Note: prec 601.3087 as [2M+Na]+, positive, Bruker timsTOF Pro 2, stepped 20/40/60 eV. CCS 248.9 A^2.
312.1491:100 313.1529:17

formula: C16H20FN3O
precursor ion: C32H40F2N6NaO2+
